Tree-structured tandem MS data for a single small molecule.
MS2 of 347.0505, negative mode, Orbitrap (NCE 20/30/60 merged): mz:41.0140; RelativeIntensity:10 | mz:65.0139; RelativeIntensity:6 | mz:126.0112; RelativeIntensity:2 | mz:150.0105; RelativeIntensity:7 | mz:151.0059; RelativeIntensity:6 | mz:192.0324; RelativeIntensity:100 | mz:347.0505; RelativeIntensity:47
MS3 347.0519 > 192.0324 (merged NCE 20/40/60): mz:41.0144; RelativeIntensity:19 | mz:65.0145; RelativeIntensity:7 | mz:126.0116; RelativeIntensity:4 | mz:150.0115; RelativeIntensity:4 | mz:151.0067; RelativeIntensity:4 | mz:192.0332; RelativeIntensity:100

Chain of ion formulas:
C16H10ClF2N4O- -(C7H3F2NO)-> C9H7ClN3-
1. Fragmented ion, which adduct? [M-H]-
2. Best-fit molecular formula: C16H11ClF2N4O
3. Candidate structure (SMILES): Cc1nc(C(=O)Nc2cc(F)cc(F)c2)nn1-c1cccc(Cl)c1
